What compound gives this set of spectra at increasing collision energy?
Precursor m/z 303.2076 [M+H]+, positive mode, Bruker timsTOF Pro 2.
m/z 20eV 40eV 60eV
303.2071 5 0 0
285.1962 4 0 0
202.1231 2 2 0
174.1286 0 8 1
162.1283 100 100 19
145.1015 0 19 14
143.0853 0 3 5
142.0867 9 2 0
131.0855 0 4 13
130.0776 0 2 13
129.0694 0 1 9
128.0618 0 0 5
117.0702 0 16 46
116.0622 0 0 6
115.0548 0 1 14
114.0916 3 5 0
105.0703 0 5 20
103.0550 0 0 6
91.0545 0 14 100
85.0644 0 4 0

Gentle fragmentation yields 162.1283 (C11H16N+) as the main ion, while stronger fragmentation makes 91.0545 (C7H7+) the main ion.
fragments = 162.1283 C11H16N+, 145.1015 C11H13+, 131.0855 C10H11+, 130.0776 C10H10+, 117.0702 C9H9+, 115.0548 C9H7+, 105.0703 C8H9+, 91.0545 C7H7+
formula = C18H26N2O2
smiles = C(c1ccccc1)C1CCN(C(=O)CNC(=O)C(C)(C)C)C1
name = N-[2-(3-benzylpyrrolidin-1-yl)-2-oxoethyl]-2,2-dimethylpropanamide
